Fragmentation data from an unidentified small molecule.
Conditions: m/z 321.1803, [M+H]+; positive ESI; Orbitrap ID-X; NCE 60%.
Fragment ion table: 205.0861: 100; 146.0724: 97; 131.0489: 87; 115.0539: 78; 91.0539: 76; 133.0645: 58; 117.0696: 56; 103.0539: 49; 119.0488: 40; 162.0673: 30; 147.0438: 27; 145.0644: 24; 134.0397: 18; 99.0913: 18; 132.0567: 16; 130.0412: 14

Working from [M+H]+: M = 321.1803 - 1.0073 = 320.1730 Da.
Mass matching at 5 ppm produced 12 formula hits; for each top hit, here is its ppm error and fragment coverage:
C11H25N6O3P +1.4 ppm, 44%
C17H24N2O4 -1.8 ppm, 85%
C18H25FN2S +2.4 ppm, 37%
C10H21FN8O3 +3.0 ppm, 32%
C10H24N8O2S -4.0 ppm, 27%
Preferred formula C17H24N2O4 -- -1.8 ppm, RDBE 7, strongest fragment support.
Peak-by-peak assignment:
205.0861 C12H13O3+, loss of C5H12N2O
146.0724 C10H10O+, loss of C7H15N2O3
131.0489 C9H7O+, loss of C8H18N2O3
115.0539 C9H7+, loss of C8H18N2O4
91.0539 C7H7+, loss of C10H18N2O4; benzyl/tropylium
Rough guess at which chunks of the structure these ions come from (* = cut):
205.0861 *C(=O)c1cc(CC=C)c(OC)c(OC)c1
The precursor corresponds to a C17H24N2O4 species with structure COc1c(CC=C)cc(C(=O)NCCCC(=O)NC)cc1OC.
